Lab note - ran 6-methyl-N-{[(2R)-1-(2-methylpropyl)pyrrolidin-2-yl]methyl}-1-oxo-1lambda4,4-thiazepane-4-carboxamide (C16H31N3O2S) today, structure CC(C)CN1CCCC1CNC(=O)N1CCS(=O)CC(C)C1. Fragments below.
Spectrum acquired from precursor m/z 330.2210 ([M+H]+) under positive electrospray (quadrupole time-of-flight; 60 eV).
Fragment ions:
77.0063 3; 82.0296 2; 82.0659 15; 84.0814 81;
85.0405 2; 86.0971 3; 98.0605 2; 99.0919 8;
100.0763 2; 125.0712 2; 127.0870 100; 140.1438 9;
183.1496 24
Collision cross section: 172.5
